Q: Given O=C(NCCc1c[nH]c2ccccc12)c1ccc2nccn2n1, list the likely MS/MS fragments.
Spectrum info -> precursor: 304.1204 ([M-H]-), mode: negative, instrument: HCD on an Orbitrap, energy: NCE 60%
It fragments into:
41.9980: I = 24 CNO-, 91.0295: I = 20, 118.0404: I = 100.
